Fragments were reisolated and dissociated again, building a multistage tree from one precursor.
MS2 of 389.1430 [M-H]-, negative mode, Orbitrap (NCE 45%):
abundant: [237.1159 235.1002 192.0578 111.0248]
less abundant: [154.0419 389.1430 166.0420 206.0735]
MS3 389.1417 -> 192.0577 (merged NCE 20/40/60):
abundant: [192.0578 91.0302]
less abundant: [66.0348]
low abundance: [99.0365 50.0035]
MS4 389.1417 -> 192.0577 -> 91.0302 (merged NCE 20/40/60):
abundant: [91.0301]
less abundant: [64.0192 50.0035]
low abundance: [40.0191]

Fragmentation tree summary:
C19H19F2N4O3- -(C10H12FNO2)-> C9H7FN3O- -(C4H4FNO)-> C5H3N2-
Molecular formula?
C19H20F2N4O3
SMILES:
Cc1nc(N2CC3CN(C(=O)COc4ccccc4F)CC3C2)[nH]c(=O)c1F
